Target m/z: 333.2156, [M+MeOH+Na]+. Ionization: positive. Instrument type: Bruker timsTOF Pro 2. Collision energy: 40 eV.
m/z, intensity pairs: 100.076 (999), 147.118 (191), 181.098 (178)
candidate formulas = C13H27FN2O3 (-1.5 ppm), C16H26N2O2 (+2.6 ppm), C15H31ClO2 (-3.9 ppm), C9H23FN8O (+8.2 ppm); 8 CHNOPSFCl formulas within 10 ppm
formula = C16H26N2O2
precursor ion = C17H30N2NaO3+
groups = alcohol; urea; benzene ring
smiles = CCN(CCO)C(=O)NC(C)Cc1ccc(C)cc1C
